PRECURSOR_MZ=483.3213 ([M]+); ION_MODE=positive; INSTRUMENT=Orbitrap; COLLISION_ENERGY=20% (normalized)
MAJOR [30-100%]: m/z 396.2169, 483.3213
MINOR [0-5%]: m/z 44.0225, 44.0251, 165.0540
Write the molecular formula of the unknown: C29H43N2O4+. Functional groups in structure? ester; amide; quaternary ammonium; benzene ring; long alkyl chain. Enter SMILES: CCCCCCCCOc1ccccc1C(=O)Nc1ccc(C(=O)OCC[N+](C)(CC)CC)cc1. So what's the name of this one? Otilonium.
